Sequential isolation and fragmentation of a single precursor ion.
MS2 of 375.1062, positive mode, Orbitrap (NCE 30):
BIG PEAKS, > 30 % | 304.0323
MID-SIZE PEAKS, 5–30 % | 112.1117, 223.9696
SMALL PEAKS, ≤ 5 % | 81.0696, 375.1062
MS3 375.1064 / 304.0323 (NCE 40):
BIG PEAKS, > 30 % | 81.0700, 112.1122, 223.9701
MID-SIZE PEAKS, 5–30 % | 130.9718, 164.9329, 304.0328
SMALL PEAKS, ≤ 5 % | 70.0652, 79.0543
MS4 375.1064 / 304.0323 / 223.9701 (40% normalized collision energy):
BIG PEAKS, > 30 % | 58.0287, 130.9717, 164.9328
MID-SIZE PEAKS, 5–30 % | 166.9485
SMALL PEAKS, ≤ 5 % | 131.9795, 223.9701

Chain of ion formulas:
C17H25Cl2N2OS+, minus C4H9N gives C13H16Cl2NOS+, minus C6H8 gives C7H8Cl2NOS+
Adduct	[M+H]+
Formula	C17H24Cl2N2OS
Smiles	CN(C(=O)Cc1cc(Cl)sc1Cl)C1CCCCC1N1CCCC1
